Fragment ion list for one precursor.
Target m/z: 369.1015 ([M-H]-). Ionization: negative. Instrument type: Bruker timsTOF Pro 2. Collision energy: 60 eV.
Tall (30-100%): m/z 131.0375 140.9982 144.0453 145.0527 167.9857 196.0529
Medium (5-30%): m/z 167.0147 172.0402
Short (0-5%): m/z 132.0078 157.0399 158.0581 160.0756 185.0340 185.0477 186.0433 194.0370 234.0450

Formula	C20H19ClN2O3
Smiles	CCC1CN(C(=O)Cc2ccc3c(c2)NC(=O)C3)c2cccc(Cl)c2O1
Name	6-[2-(8-chloro-2-ethyl-3,4-dihydro-2H-1,4-benzoxazin-4-yl)-2-oxoethyl]-2,3-dihydro-1H-indol-2-one
